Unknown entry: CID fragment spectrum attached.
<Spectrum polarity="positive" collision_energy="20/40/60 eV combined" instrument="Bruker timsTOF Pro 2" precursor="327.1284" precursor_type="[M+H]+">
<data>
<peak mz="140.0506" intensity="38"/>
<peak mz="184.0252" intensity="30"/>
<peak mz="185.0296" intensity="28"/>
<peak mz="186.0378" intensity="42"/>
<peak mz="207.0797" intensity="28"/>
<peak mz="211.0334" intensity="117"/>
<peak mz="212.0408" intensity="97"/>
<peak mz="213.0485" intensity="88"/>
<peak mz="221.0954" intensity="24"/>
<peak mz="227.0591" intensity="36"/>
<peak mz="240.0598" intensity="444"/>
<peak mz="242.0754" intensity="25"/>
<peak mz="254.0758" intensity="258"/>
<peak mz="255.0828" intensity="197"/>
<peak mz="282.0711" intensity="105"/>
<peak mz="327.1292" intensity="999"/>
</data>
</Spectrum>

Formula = C17H18N4OS
Smiles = CN(C)C(=O)CN(C)c1ncnc2sc(-c3ccccc3)cc12
